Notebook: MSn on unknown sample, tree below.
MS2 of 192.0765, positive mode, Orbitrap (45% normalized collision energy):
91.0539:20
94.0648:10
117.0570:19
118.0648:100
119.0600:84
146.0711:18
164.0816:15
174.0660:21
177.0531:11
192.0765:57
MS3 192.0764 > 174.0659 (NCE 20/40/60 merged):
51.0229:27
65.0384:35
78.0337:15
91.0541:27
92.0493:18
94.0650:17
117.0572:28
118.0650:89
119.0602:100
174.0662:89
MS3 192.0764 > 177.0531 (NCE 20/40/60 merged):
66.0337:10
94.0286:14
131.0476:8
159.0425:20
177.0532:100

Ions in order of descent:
C9H10N3O2+ -(H2O)-> C9H8N3O+
C9H10N3O2+ -(CH3)-> C8H7N3O2+
Adduct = [M+H]+
Formula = C9H9N3O2
Smiles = Cn1ccc(-c2cc(C(=O)O)[nH]n2)c1
